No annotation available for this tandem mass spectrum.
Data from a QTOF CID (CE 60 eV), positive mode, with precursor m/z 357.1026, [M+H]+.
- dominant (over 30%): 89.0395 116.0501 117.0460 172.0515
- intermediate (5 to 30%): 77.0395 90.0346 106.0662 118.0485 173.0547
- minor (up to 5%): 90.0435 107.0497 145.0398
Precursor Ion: C17H17N4O3S+
Formula: C17H16N4O3S
Smiles: n1cc(C(=O)Nc2cc(S(C)(=O)=O)ccc2C)nn1-c1ccccc1
